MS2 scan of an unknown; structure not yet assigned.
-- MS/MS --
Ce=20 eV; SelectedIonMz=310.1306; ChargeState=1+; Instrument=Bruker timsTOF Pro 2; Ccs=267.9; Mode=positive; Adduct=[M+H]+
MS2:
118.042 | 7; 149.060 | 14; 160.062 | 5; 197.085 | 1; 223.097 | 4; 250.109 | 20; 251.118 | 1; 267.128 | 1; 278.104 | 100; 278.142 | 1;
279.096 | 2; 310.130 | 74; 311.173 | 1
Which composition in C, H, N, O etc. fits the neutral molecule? C16H15N5O2. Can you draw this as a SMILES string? COCc1ccc(C(=O)Nc2cnn(-c3ncccn3)c2)cc1. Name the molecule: 4-(methoxymethyl)-N-[1-(pyrimidin-2-yl)-1H-pyrazol-4-yl]benzamide.
